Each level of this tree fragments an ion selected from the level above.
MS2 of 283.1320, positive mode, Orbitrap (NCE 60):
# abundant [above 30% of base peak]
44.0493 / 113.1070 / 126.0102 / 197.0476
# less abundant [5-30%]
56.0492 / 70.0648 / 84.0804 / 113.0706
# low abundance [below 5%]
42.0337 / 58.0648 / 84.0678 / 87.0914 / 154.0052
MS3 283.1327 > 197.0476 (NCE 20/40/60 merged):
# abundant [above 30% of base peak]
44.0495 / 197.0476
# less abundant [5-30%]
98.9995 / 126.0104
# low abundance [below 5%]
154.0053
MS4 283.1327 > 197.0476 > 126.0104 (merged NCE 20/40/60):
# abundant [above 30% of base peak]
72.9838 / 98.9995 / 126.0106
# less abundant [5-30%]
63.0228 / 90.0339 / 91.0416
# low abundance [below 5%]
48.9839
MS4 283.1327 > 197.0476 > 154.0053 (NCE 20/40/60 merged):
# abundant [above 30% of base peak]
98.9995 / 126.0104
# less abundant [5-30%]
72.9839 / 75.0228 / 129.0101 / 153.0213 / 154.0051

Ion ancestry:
C13H20ClN4O+ -(C4H10N2)-> C9H10ClN2O+ -(C3H5NO)-> C6H5ClN+
C13H20ClN4O+ -(C4H10N2)-> C9H10ClN2O+ -(C2H5N)-> C7H5ClNO+
Adduct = [M+H]+
Formula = C13H19ClN4O
Smiles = O=C(NCCN1CCNCC1)Nc1ccc(Cl)cc1
Name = 3-(4-Chlorophenyl)-1-[2-(piperazin-1-yl)ethyl]urea
